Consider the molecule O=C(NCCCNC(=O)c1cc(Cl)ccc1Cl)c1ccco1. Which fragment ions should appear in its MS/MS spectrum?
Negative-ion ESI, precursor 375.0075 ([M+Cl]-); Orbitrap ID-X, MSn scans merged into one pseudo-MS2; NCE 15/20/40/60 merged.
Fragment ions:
41.998 = 67
144.962 = 22
193.062 = 72
339.031 = 94
375.007 = 100
